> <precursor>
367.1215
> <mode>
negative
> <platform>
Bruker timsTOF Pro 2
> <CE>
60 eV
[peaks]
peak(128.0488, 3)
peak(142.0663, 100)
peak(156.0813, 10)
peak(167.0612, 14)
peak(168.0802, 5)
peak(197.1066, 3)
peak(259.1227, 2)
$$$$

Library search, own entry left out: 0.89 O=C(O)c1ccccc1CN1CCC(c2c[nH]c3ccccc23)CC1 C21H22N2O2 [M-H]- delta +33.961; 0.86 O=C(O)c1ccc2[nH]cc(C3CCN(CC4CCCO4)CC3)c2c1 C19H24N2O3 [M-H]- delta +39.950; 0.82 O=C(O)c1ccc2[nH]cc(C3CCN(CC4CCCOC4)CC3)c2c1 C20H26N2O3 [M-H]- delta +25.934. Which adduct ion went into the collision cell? [M-H]-. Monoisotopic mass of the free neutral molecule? 368.1292. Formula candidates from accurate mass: C21H21ClN2O2 (-1.0 ppm), C9H23F3N6O2S2 (+3.2 ppm), C17H17ClN8 (+6.3 ppm); 105 CHNOPSFCl formulas within 10 ppm. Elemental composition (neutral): C21H21ClN2O2. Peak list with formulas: 156.0813 C11H10N-; 142.0663 C10H8N-. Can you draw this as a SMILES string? O=C(O)c1cccc(Cl)c1CN1CCC(c2c[nH]c3ccccc23)CC1.
